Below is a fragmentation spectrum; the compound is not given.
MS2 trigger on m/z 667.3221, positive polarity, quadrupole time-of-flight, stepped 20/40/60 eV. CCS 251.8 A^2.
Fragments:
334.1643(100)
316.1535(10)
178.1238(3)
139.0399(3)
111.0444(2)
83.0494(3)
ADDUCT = [2M+H]+
PRECURSOR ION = C36H47N2O10+
FRAGMENTS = 334.1643 C18H24NO5+, 316.1535 C18H22NO4+, 139.0399 C7H7O3+
FORMULA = C18H23NO5
SMILES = CC1(c2ccccc2)CN(C(=O)C2=CC(O)C(O)C(O)C2)CCO1
